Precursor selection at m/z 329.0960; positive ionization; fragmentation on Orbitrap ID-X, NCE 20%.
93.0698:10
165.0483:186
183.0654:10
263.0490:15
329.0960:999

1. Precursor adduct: [M+H]+
2. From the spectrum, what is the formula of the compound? C17H16N2O3S
3. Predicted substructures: lactone; amide; benzene ring; thiazole
4. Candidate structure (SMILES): O=C1OC2CC3CC2C1C3C(=O)Nc1nc2ccc(C)cc2s1
